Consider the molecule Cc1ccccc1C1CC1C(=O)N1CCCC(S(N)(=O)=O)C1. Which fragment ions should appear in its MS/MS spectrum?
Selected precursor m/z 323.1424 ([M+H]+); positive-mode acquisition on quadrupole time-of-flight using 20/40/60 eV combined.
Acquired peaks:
<pre>
323.1421 [29%]
169.0761 [2%]
167.0661 [4%]
165.0696 [51%]
159.0808 [100%]
148.0425 [5%]
144.0572 [67%]
141.0701 [55%]
131.0858 [42%]
129.0699 [5%]
116.0616 [20%]
115.0544 [37%]
91.0541 [20%]
84.0805 [18%]
</pre>
